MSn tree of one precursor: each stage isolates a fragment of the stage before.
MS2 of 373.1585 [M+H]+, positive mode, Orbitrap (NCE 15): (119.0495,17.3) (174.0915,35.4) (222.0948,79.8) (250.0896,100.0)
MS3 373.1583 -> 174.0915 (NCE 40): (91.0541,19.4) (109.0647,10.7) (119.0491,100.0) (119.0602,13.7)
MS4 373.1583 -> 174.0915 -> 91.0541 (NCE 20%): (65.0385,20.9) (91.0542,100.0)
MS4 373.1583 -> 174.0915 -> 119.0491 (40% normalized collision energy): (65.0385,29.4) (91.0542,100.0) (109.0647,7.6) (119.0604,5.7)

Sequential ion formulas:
C20H25N2O3S+ -(C9H13NO2S)-> C11H12NO+ -(C4H5NO)-> C7H7+
C20H25N2O3S+ -(C9H13NO2S)-> C11H12NO+ -(C3H5N)-> C8H7O+
Question: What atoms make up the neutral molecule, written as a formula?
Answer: C20H24N2O3S
Question: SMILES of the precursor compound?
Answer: COc1ccc(NC(=O)C(CCSC)NC(=O)c2ccc(C)cc2)cc1
